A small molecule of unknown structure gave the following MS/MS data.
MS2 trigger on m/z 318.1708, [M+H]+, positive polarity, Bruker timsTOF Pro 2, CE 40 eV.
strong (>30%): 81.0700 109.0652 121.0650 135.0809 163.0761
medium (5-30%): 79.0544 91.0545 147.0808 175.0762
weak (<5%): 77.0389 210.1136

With [M+H]+ as the ion type, we get M = 318.1708 - 1.0073 = 317.1635.
Candidate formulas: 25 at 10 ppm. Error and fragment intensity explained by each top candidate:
C11H23N7O2S +0.4 ppm, 96%
C18H23NO4 +2.6 ppm, 100%
C12H24N5O3P +5.8 ppm, 96%
C11H20FN7O3 +7.4 ppm, 96%
Selected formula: C18H23NO4 (error +2.6 ppm, RDBE 8).
Explained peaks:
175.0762 C11H11O2+, loss of C7H13NO2
163.0761 C10H11O2+, loss of C8H13NO2
135.0809 C9H11O+, loss of C9H13NO3
121.0650 C8H9O+, loss of C10H15NO3
109.0652 C7H9O+, loss of C11H15NO3
81.0700 C6H9+, loss of C12H15NO4
79.0544 C6H7+, loss of C12H17NO4
Candidate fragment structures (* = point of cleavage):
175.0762 *CC(Cc1ccccc1OC)C(*)=O
135.0809 *C(*)Cc1ccccc1OC
121.0650 *Cc1ccccc1OC
109.0652 *C(=O)C1C2CCCC21
Hit: 3-({bicyclo[3.1.0]hexan-6-yl}formamido)-2-[(2-methoxyphenyl)methyl]propanoic acid, C18H23NO4, COc1ccccc1CC(CNC(=O)C1C2CCCC21)C(=O)O
